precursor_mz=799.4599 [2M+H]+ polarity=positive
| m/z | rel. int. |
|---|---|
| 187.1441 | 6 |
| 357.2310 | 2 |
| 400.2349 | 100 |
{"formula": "C21H29N5O3", "groups": "amide, alcohol, urea, benzene ring, piperidine, pyrazole", "smiles": "Cc1nn(-c2ccccc2)cc1CNC(=O)N1CCCC(O)(CC(=O)N(C)C)C1", "instrument": "Bruker timsTOF Pro 2", "collision_energy": "20 eV", "ccs": "279.7"}
